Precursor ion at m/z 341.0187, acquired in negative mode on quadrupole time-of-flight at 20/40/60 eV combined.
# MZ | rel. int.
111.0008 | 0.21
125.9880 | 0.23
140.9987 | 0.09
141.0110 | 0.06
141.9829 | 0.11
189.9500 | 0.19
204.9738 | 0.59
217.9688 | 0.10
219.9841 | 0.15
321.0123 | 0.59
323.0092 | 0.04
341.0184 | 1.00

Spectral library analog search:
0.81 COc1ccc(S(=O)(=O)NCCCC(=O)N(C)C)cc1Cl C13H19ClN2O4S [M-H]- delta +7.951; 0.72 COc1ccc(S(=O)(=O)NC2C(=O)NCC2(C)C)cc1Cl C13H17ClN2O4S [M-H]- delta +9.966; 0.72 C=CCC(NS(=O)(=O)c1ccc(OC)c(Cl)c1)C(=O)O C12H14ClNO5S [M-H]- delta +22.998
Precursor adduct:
[M-H]-
Possible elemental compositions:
C8H14ClF3N2O5S (-1.3 ppm), C11H13ClF2N2O4S (+2.1 ppm), C11H15FO7S2 (+4.8 ppm), C14H9F3N2O3S (-7.7 ppm), C8H9ClF2N6O5 (-9.1 ppm); 144 CHNOPSFCl formulas within 10 ppm
Determine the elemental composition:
C11H13ClF2N2O4S
Fragment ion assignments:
321.0123 C11H11ClFN2O4S-; 219.9841 C7H7ClNO3S-; 217.9688 C7H5ClNO3S-; 141.0110 C7H6ClO-; 111.0008 C6H4Cl-
Can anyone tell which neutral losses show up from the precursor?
FH (hydrogen fluoride) to 321.0123
Functional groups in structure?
amide; methoxy; sulfonamide; benzene ring; aryl chloride
Q: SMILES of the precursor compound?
COc1ccc(S(=O)(=O)NCC(=O)NCC(F)F)cc1Cl
What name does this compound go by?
2-(3-chloro-4-methoxybenzenesulfonamido)-N-(2,2-difluoroethyl)acetamide
